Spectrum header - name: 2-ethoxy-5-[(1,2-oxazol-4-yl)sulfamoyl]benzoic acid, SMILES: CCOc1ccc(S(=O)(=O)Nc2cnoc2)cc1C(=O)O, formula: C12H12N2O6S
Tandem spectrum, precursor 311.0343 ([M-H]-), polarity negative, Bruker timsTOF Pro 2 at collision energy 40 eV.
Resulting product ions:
mz,intensity
92.027,39
93.035,87
94.996,19
120.046,27
121.030,58
136.017,100
139.994,28
141.002,95
CCS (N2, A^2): 168.0
